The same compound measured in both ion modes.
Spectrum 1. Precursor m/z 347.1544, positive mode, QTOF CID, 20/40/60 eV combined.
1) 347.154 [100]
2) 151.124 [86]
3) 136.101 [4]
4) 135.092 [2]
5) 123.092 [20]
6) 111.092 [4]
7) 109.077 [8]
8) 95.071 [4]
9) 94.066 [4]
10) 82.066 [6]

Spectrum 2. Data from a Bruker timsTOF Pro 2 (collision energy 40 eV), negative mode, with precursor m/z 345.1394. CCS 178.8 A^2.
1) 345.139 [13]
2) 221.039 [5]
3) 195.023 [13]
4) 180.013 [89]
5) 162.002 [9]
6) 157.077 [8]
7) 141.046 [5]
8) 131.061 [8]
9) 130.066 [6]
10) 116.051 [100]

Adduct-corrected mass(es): 346.1471 from 347.1544 as [M+H]+; 346.1467 from 345.1394 as [M-H]-.
1. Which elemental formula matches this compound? C17H22N4O2S
2. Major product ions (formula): from the [M-H]- precursor, 195.023 C8H7N2O2S-, 180.013 C8H6NO2S-, 162.002 C8H4NOS-, 131.061 C8H7N2-, 116.051 C8H6N-
3. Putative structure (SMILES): Cc1ccc(C#N)cc1S(=O)(=O)NC(C)Cc1c(C)nn(C)c1C
4. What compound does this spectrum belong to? 5-cyano-2-methyl-N-[1-(1,3,5-trimethyl-1H-pyrazol-4-yl)propan-2-yl]benzene-1-sulfonamide
